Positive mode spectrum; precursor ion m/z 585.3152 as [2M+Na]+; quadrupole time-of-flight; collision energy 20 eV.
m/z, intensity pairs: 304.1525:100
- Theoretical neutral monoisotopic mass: 281.1627
- Which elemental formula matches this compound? C15H23NO4
